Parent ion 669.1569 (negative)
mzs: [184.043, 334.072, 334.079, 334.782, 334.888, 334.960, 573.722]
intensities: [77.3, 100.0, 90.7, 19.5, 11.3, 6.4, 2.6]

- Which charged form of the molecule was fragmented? [2M-H]-
- Molecular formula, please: C16H17NO5S
- What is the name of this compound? 3-{[(2-methoxyphenyl)methyl](methyl)sulfamoyl}benzoic acid
- SMILES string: COc1ccccc1CN(C)S(=O)(=O)c1cccc(C(=O)O)c1
- Which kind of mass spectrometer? Bruker timsTOF Pro 2
- Energy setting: 40 eV
- CCS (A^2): 258.5
